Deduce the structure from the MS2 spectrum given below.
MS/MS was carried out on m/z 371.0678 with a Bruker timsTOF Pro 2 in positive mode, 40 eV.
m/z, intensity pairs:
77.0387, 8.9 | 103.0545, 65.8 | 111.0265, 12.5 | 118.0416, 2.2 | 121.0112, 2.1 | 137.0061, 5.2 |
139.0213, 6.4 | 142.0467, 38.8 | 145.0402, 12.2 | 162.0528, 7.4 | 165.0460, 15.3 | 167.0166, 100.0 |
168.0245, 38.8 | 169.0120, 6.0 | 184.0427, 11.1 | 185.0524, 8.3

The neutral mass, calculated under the [M+H]+ assumption, is 371.0678 - 1.0073 = 370.0605 Da.
Searched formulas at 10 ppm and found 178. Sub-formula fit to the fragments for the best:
C16H13F3N2O3S +1.7 ppm, 100%
C15H12F2N2O7 -2.0 ppm, 100%
C14H10N8O3S +2.3 ppm, 100%
Coverage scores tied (C16H13F3N2O3S, C15H12F2N2O7); formula set to C16H13F3N2O3S (+1.7 ppm, RDBE 10).
Explained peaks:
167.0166 C8H7O2S+, loss of C8H7F3N2O
165.0460 C8H6FN2O+, loss of C8H8F2O2S
142.0467 C7H6F2N+, loss of C9H8FNO3S
111.0265 C6H7S+, loss of C10H7F3N2O3
103.0545 C8H7+, loss of C8H7F3N2O3S
Suggested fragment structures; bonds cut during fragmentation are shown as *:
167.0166 *C1CS(=O)(=O)c2ccccc21
Record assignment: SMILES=O=C(Nc1ccccc1C(F)(F)F)NC1CS(=O)(=O)c2ccccc21; formula=C16H13F3N2O3S
